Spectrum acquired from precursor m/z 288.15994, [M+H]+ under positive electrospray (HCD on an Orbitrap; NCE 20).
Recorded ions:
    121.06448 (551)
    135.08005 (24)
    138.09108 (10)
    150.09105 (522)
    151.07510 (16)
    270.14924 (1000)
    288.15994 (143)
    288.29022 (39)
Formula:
C17H21NO3
Can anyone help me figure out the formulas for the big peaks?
270.14924 C17H20NO2+; 150.09105 C9H12NO+; 121.06448 C8H9O+
Assign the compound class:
Phenethylamines
Q: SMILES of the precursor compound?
CC(NCCc1ccc(O)cc1)C(O)c1ccc(O)cc1
Compound:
ritodrine
